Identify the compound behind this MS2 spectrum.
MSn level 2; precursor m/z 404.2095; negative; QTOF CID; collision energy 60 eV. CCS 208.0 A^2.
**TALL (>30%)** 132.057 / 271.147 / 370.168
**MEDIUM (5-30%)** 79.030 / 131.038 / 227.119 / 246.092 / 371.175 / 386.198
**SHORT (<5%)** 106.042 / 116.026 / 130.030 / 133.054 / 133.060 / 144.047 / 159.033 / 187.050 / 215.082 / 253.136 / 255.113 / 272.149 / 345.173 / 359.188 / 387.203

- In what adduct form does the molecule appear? [M-H]-
- Losses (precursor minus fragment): H2O (water) to 386.198
- Empirical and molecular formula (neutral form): C23H27N5O2
- In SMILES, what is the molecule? Cc1ccc(C(=O)N2CC(C)CC(C)C2)cc1NC(=O)c1cnc2c(cnn2C)c1
- Structure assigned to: N-[5-(3,5-dimethylpiperidine-1-carbonyl)-2-methylphenyl]-1-methyl-1H-pyrazolo[3,4-b]pyridine-5-carboxamide
